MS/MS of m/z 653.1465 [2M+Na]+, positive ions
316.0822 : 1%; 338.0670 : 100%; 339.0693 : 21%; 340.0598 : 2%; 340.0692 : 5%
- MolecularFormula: C13H17NO6S
- Write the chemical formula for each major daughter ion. 338.0670 C13H17NNaO6S+
- MS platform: Bruker timsTOF Pro 2
- Collision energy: 20/40/60 eV combined
- Collision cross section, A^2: 239.8
